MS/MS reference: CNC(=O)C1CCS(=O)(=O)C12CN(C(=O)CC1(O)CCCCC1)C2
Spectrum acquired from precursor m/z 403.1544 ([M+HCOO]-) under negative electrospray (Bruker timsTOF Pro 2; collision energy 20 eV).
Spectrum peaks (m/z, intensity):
TALL (>30%): 357.148 [C16H25N2O5S-]
MEDIUM (5-30%): 193.099 [C10H13N2O2-] / 195.114 [C10H15N2O2-] / 259.075 [C10H15N2O4S-] / 291.171 [C16H23N2O3-] / 293.187 [C16H25N2O3-]
